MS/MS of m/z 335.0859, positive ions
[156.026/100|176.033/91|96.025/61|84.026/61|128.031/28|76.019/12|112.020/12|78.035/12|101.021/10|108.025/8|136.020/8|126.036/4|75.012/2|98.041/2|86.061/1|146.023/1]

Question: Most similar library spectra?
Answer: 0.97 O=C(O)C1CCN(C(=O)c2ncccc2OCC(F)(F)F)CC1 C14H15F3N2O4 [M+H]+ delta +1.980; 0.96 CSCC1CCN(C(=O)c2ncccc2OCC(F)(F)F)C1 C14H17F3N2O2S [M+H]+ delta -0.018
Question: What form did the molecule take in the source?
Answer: [M+H]+
Question: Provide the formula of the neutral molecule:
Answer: C13H13F3N2O5
Question: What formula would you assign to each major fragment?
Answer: 176.033 C7H5F3NO+; 101.021 C2H4F3O+
Question: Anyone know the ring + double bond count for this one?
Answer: 7
Question: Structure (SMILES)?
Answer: C(Oc1cccnc1C(=O)N1CCOC(C(=O)O)C1)C(F)(F)F
Question: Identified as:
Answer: 4-[3-(2,2,2-trifluoroethoxy)pyridine-2-carbonyl]morpholine-2-carboxylic acid
Question: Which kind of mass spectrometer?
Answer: Bruker timsTOF Pro 2
Question: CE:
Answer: 60 eV
Question: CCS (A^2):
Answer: 165.1
